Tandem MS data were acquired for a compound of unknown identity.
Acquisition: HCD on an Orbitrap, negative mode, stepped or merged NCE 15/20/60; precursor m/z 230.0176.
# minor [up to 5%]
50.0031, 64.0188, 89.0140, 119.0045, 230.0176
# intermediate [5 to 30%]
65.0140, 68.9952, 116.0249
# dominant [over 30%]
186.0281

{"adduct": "[M-H]-", "neutral_losses": "CO2 (carbon dioxide) to 186.0281", "formula": "C8H4F3N3O2", "smiles": "O=C(O)c1cc2nccc(C(F)(F)F)n2n1", "name": "7-(trifluoromethyl)pyrazolo[1,5-a]pyrimidine-2-carboxylic acid"}
